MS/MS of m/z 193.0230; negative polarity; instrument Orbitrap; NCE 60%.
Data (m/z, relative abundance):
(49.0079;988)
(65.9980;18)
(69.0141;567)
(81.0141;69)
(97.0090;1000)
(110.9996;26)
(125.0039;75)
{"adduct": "[M-H]-", "candidate_formulas": "C6H5F3N2O2 (-0.2 ppm), C11H8ClF (+2.2 ppm), C7H9F2O2P (-2.8 ppm), C8H9ClF2O (-3.7 ppm)", "formula": "C6H5F3N2O2", "smiles": "Cc1[nH]nc(C(F)(F)F)c1C(=O)O"}
